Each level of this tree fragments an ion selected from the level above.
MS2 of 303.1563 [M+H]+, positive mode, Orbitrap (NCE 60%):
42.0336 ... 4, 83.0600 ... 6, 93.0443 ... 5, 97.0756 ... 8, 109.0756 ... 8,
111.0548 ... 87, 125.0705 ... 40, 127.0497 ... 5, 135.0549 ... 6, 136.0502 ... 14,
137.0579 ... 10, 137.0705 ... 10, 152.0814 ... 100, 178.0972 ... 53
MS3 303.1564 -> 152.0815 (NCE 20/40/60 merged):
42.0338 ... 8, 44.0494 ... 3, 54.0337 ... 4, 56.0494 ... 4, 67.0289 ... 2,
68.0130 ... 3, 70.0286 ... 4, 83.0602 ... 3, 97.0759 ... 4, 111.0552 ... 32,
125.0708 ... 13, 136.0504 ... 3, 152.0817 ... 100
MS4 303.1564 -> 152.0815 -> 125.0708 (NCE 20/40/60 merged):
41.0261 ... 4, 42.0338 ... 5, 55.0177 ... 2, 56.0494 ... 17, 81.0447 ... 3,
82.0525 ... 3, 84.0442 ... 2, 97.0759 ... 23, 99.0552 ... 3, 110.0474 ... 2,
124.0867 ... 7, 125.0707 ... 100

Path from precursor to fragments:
C14H19N6O2+ -(C7H9N3O)-> C7H10N3O+ -(CHN)-> C6H9N2O+
{"formula": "C14H18N6O2", "smiles": "C1CN(c2cc(OC)ncn2)CCN1c1nccn(C)c1=O"}
